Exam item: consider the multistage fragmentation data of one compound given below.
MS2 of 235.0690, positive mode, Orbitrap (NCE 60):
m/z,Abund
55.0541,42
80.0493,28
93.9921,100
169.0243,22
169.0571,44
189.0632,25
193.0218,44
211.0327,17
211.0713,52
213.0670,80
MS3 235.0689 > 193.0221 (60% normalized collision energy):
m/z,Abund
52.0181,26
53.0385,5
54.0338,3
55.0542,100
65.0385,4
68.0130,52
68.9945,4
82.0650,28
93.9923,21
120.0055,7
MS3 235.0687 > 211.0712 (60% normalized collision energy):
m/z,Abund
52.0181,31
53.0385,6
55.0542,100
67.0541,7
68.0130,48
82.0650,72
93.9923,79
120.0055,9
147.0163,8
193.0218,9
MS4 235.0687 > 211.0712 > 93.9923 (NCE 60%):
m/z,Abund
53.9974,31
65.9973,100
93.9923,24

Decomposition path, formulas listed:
C9H10F3N2O2+ -(C3H6)-> C6H4F3N2O2+
Adduct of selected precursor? [M+H]+
Suggest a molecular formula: C9H9F3N2O2
Structure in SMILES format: C1CCCc2nc(C(F)(F)F)c(C(=O)O)n21
